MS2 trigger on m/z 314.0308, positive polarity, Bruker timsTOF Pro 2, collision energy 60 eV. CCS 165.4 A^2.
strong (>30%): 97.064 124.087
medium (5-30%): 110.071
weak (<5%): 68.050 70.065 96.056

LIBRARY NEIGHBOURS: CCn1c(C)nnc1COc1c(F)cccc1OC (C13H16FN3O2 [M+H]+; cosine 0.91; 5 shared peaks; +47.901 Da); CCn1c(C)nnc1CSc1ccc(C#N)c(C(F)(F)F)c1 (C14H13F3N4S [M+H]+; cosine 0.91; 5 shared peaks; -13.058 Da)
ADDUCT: [M+H]+
FORMULA: C12H13BrFN3O
FRAGMENTS: 124.087 C6H10N3+; 110.071 C5H8N3+
SMILES: CCn1c(C)nnc1COc1cc(F)cc(Br)c1
NAME: 3-[(3-bromo-5-fluorophenoxy)methyl]-4-ethyl-5-methyl-4H-1,2,4-triazole
